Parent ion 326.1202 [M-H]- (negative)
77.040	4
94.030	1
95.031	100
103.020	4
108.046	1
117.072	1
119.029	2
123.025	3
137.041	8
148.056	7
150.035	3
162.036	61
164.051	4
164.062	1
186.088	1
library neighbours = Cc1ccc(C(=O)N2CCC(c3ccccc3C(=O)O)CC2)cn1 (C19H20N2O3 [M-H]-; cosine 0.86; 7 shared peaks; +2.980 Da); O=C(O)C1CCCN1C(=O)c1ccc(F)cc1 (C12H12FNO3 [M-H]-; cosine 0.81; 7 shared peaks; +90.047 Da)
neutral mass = 327.1271
candidate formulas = C19H18FNO3 (+1.2 ppm), C14H21F4NOS (-1.6 ppm), C15H17N7S (+2.6 ppm), C9H22ClN7O2S (+9.3 ppm); 47 CHNOPSFCl formulas within 10 ppm
formula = C19H18FNO3
fragments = 164.051 C9H7FNO-; 162.036 C9H5FNO-; 148.056 C9H7FN-; 137.041 C8H6FO-; 95.031 C6H4F-
groups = carboxylic acid; amide; benzene ring; piperidine; aryl fluoride
smiles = C1(c2ccccc2C(=O)O)CCN(C(=O)c2ccc(F)cc2)CC1
instrument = Bruker timsTOF Pro 2
collision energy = 60 eV
ccs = 182.1
